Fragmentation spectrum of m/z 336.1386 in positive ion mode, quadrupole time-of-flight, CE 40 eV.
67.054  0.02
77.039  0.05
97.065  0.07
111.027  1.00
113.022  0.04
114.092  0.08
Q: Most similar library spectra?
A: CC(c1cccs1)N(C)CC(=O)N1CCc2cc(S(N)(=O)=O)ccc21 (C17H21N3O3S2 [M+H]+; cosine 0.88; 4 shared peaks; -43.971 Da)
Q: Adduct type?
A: [M+H]+
Q: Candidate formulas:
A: C16H19ClFN5 (+0.1 ppm), C24H17NO (+0.9 ppm), C14H15F2N7O (+2.1 ppm), C16H21N3O3S (+2.9 ppm), C19H17F4N (+4.8 ppm); 58 CHNOPSFCl formulas within 10 ppm
Q: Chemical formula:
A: C16H21N3O3S
Q: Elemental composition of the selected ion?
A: C16H22N3O3S+
Q: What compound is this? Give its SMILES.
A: Cc1noc(C(NC(=O)C(C)c2ccsc2)C2CCOCC2)n1
